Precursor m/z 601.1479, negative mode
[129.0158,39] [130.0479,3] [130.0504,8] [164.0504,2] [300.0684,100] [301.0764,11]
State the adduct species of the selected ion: [2M-H]-. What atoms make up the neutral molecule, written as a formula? C13H13F2NO5. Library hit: 4-[2-(2,4-difluorophenoxy)acetyl]morpholine-2-carboxylic acid. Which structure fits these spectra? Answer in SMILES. O=C(O)C1CN(C(=O)COc2ccc(F)cc2F)CCO1. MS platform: Bruker timsTOF Pro 2. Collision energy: stepped 20/40/60 eV. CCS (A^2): 224.8.
